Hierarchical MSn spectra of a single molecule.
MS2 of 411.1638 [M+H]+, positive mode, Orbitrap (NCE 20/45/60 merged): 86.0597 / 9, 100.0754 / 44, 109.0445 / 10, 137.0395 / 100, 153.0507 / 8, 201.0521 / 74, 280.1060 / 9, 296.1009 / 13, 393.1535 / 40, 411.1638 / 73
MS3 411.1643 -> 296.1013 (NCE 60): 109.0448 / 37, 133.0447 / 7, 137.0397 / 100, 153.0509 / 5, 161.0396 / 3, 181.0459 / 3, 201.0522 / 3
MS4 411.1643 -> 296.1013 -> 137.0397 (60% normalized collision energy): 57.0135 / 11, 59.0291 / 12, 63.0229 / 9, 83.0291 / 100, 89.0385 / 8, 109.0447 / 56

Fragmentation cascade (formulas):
C19H22F3N4O3+ -(C5H9NO2)-> C14H13F3N3O+
1. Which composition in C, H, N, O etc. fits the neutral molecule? C19H21F3N4O3
2. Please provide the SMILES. O=C(Nc1ccn(CC(=O)N2CCOCC2)n1)c1ccccc1CCC(F)(F)F
